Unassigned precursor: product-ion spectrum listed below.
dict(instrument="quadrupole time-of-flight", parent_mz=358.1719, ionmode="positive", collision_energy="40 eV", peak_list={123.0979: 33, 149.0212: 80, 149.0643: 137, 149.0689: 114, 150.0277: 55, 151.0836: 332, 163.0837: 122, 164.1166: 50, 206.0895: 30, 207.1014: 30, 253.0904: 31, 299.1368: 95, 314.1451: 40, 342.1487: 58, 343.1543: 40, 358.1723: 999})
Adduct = [M+Na]+
Formula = C17H25N3O4
Smiles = COc1ccc(CCNC(=O)N2CCCC(C(N)=O)C2)cc1OC
